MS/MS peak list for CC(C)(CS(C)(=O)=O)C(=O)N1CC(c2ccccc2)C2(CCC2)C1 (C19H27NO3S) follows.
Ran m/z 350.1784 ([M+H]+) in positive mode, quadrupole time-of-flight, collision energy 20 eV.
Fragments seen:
tall: [350.179	163.043	135.048]
medium: [188.144	171.117]
short: [71.050	129.071]
CCS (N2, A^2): 183.1
